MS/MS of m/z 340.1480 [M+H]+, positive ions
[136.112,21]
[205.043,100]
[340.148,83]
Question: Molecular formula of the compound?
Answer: C19H21N3OS
Question: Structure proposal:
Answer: Cc1cccc2[nH]c(SCC(=O)N(c3ccccc3)C(C)C)nc12
Question: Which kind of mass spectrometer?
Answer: Orbitrap ID-X
Question: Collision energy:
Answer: NCE 20%
